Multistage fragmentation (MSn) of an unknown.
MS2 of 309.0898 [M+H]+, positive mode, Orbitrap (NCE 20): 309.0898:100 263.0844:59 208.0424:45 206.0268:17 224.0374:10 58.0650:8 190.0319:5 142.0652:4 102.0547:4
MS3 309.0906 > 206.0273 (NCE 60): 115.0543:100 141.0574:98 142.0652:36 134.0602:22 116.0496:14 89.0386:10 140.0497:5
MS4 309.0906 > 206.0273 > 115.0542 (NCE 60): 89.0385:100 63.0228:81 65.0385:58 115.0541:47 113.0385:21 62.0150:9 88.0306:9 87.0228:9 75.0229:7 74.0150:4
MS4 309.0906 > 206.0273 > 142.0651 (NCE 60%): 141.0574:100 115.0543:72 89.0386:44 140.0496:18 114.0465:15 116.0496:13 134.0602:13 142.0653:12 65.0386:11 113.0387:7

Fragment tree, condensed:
C14H17N2O4S+ -(C4H9NO2)-> C10H8NO2S+ -(O2S)-> C10H8N+
From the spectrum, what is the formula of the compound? C14H16N2O4S. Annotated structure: Cc1cc(S(=O)(=O)N(C)C(C)C(=O)O)c2ncccc2c1.
